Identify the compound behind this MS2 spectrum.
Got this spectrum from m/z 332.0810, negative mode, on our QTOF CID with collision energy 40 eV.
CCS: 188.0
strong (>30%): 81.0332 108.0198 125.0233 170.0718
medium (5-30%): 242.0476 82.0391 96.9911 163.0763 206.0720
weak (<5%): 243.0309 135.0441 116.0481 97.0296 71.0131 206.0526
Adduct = [M-H]-
Formula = C16H16ClN3O3
Smiles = N(C(=O)C1CCC1C(=O)O)c1nccn1Cc1ccccc1Cl
Name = rac-(1R,2R)-2-({1-[(2-chlorophenyl)methyl]-1H-imidazol-2-yl}carbamoyl)cyclobutane-1-carboxylic acid
